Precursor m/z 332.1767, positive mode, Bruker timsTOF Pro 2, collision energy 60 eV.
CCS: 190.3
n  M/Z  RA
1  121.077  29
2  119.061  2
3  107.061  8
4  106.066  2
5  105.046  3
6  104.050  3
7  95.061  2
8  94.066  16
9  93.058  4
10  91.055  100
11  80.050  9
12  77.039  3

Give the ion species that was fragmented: [M+H]+
Elemental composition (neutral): C21H21N3O
Which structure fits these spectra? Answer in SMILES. Cn1cc(C2CC2C(=O)N(Cc2ccccc2)c2ccccc2)cn1
